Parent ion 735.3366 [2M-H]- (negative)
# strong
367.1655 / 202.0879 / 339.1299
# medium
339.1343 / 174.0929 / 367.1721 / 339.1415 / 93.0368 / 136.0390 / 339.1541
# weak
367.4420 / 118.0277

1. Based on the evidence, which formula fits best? C21H24N2O4
2. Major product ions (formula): 367.1655 C21H23N2O4-, 339.1343 C19H19N2O4-, 202.0879 C12H12NO2-
3. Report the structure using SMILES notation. CCOc1ccccc1C(=O)NC(C)c1ccc2c(c1)OC(CC)C(=O)N2
4. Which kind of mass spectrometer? Bruker timsTOF Pro 2
5. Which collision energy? 60 eV
6. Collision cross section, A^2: 267.6
